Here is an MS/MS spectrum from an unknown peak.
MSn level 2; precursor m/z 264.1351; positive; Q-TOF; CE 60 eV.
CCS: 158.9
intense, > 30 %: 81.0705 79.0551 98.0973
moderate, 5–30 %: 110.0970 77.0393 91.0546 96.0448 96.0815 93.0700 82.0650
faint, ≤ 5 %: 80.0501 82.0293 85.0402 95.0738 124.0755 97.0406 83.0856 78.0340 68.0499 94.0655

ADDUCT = [M+H]+
FORMULA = C13H17N3O3
SMILES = Cc1cc(CN2C(=O)NC3(CCCCC3)C2=O)no1
NAME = 3-[(5-methyl-1,2-oxazol-3-yl)methyl]-1,3-diazaspiro[4.5]decane-2,4-dione
